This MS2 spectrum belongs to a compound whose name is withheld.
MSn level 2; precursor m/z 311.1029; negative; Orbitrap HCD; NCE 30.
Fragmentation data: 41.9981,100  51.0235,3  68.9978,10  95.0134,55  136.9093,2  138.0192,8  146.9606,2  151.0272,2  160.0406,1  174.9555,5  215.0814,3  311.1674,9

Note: [M-H]- assumed; M = 311.1029 + 1.0073 = 312.1102 Da.
Mass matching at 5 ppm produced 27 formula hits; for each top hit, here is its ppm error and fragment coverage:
C12H17ClN6O2 +0.1 ppm, 96%
C11H17N6O3P +0.6 ppm, 96%
C17H16N2O4 -2.7 ppm, 96%
Result: C17H16N2O4 (-2.7 ppm, RDBE 11). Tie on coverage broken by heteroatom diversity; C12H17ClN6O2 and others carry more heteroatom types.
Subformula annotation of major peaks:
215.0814 C12H11N2O2-, loss of C5H4O2
138.0192 C6H4NO3-, loss of C11H11NO
95.0134 C5H3O2-, loss of C12H12N2O2
41.9981 CNO-, loss of C16H15NO3; cyanate
Fragment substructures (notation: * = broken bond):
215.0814 *C(=O)NCCc1c[nH]c2ccc(OC)cc12
138.0192 *NC(=O)c1cc(=O)cco1
95.0134 *c1cc(=O)cco1
Identity: Piromelatine, C17H16N2O4, structure COc1ccc2[nH]cc(CCNC(=O)c3cc(=O)cco3)c2c1.
